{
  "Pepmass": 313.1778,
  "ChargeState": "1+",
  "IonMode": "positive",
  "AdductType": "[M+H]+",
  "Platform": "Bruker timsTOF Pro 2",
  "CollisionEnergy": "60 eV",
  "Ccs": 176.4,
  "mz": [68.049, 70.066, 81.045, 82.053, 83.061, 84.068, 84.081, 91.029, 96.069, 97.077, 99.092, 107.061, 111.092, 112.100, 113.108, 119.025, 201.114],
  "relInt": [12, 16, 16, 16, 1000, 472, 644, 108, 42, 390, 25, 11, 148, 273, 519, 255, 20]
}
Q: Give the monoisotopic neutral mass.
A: 312.1699
Q: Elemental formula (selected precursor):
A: C16H21N6O+
Q: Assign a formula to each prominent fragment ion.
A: 119.025 C6H3N2O+, 113.108 C6H13N2+, 112.100 C6H12N2+, 111.092 C6H11N2+, 97.077 C5H9N2+, 84.081 C5H10N+, 84.068 C4H8N2+, 83.061 C4H7N2+
Q: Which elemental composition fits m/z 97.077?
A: C5H9N2+
Q: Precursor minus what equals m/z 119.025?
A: C10H18N4
Q: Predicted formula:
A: C16H20N6O
Q: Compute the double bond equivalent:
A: 10
Q: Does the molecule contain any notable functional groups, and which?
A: amide, tertiary amine, nitrile, piperazine, imidazole
Q: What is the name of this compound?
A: 5-[4-ethyl-3-(1-methyl-1H-imidazol-2-yl)piperazine-1-carbonyl]-1H-pyrrole-3-carbonitrile
Q: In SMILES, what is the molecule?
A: CCN1CCN(C(=O)c2cc(C#N)c[nH]2)CC1c1nccn1C
